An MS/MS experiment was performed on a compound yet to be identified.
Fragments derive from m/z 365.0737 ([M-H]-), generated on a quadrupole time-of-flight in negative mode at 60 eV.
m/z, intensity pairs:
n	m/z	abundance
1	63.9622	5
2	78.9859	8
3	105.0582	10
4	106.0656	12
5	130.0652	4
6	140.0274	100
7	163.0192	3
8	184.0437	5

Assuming [M-H]-, subtracting the adduct gives 365.0737 + 1.0073 = 366.0810 Da for the neutral.
156 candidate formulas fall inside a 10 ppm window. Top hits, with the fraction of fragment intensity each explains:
C12H16F2N4O5S +0.1 ppm, 100%
C13H20FN2O5PS -1.3 ppm, 100%
C17H19ClN2O3S +1.3 ppm, 100%
C16H19N2O4PS +1.8 ppm, 100%
Spectrum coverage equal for C17H19ClN2O3S and C12H16F2N4O5S. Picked C17H19ClN2O3S, +1.3 ppm, RDBE 9.
Fragment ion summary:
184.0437 C8H10NO2S-, loss of C9H8ClNO
140.0274 C7H7ClN-, loss of C10H11NO3S
130.0652 C9H8N-, loss of C8H10ClNO3S
106.0656 C7H8N-, loss of C10H10ClNO3S
105.0582 C7H7N-, loss of C10H11ClNO3S
78.9859 CH3O2S-, loss of C16H15ClN2O
63.9622 O2S-, loss of C17H18ClN2O
Give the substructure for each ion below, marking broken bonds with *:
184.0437 *N(c1ccc(C)cc1)S(C)(=O)=O
140.0274 *Nc1ccc(Cl)cc1C
78.9859 *S(C)(=O)=O
What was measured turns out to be c1c(Cl)ccc(NC(=O)CN(c2ccc(C)cc2)S(C)(=O)=O)c1C, i.e. C17H19ClN2O3S.
